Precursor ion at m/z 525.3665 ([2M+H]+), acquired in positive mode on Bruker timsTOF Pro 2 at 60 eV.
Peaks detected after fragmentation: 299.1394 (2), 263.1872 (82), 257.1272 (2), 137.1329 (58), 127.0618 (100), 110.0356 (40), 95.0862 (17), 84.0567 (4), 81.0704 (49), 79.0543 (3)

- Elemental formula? C14H22N4O
- Fragmentation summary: 263.1872 C14H23N4O+; 137.1329 C10H17+; 127.0618 C4H7N4O+; 110.0356 C4H4N3O+; 81.0704 C6H9+
- Structural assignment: O=C(Nc1cn[nH]c1)NC1CC2CCC1(C)C2(C)C
